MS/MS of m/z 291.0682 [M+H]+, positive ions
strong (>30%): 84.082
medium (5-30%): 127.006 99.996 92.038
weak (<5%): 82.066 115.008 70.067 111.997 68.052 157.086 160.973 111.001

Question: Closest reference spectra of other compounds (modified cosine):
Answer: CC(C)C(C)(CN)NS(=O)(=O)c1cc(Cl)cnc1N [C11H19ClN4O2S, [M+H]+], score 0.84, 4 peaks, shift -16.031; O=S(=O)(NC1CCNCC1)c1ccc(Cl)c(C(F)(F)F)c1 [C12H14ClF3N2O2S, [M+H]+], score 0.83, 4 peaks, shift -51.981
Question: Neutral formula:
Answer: C10H15ClN4O2S
Question: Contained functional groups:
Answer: secondary amine, sulfonamide, pyridine, piperidine, aryl chloride
Question: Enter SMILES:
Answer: Nc1ncc(Cl)cc1S(=O)(=O)NC1CCCNC1
Question: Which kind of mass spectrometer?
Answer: Bruker timsTOF Pro 2
Question: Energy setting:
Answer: 60 eV
Question: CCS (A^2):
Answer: 165.9
